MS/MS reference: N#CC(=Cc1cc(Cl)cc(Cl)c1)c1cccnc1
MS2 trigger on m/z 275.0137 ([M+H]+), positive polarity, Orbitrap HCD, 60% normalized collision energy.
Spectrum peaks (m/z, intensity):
67.0416 (7)
78.0338 (12)
161.0029 (5)
177.0577 (35)
178.0655 (38)
186.0235 (22)
203.0608 (20)
204.0687 (23)
205.0765 (72)
207.9720 (13)
212.0268 (14)
213.0346 (89)
239.0378 (100)
240.0455 (8)
248.0035 (52)
257.9879 (14)
272.9991 (7)
275.0147 (57)
